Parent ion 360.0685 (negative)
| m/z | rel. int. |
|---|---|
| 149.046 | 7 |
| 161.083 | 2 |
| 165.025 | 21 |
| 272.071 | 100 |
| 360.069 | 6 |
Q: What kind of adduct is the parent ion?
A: [M-H]-
Q: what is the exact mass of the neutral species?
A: 361.0764
Q: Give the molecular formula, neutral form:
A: C16H16ClN5OS
Q: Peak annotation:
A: 165.025 C6H5N4S-
Q: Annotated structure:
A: CC(Sc1ncnc2c1cnn2C)C(=O)NCc1ccc(Cl)cc1
Q: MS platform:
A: Bruker timsTOF Pro 2
Q: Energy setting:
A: 20 eV
Q: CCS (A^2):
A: 177.8
